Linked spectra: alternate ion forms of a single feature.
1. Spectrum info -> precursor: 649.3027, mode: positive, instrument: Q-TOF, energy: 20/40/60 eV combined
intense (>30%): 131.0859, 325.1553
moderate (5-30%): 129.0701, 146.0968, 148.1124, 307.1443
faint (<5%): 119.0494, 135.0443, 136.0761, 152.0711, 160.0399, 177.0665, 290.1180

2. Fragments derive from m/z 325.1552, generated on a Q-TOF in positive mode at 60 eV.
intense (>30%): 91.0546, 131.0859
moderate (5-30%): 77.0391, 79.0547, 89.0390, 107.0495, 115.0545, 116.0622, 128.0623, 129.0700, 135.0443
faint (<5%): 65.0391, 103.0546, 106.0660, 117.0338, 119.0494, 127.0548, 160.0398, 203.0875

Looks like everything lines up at 324.1477 from 649.3027 as [2M+H]+, 324.1479 from 325.1552 as [M+H]+ neutral.
{"formula": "C19H20N2O3", "fragments": "from the [M+H]+ precursor, 135.0443 C8H7O2+, 131.0859 C10H11+, 129.0700 C10H9+, 116.0622 C9H8+, 91.0546 C7H7+", "smiles": "O=C(NCc1cccc(C(=O)O)c1)NCC1CCc2ccccc21"}
